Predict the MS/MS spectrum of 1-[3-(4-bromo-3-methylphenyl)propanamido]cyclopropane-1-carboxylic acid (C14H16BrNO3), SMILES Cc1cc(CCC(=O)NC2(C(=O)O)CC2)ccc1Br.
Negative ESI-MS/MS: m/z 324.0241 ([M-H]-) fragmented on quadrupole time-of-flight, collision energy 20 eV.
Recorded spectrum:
324.0243[809] (C14H15BrNO3-);280.0344[385] (C13H15BrNO-);222.9759[140] (C10H8BrO-);100.0408[1000] (C4H6NO2-);78.9197[145] (Br-)
Collision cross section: 171.8
